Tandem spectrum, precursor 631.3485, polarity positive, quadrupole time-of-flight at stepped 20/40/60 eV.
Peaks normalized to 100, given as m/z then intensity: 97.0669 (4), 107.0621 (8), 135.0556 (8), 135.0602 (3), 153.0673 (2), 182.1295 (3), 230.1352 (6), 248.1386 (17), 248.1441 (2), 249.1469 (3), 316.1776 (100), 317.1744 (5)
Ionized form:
[2M+H]+
What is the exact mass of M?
315.1695
Best-fit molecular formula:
C16H21N5O2
Write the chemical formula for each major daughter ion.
316.1776 C16H22N5O2+, 248.1386 C13H18N3O2+, 135.0556 C7H7N2O+
Annotated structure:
CNc1ccc(C(=O)NC2CC(Cn3ccnc3)CC2O)nc1
Compound:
rac-N-[(1R,2R)-2-hydroxy-4-[(1H-imidazol-1-yl)methyl]cyclopentyl]-5-(methylamino)pyridine-2-carboxamide
